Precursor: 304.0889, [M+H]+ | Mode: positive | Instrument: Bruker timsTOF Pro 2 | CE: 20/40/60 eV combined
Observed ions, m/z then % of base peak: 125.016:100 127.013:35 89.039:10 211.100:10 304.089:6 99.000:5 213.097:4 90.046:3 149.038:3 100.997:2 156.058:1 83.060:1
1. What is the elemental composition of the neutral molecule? C12H18ClN3O2S
2. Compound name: (3R)-3-amino-N-[(4-chlorophenyl)methyl]-N-methylpyrrolidine-1-sulfonamide
3. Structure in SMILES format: c1cc(CN(C)S(=O)(=O)N2CCC(N)C2)ccc1Cl
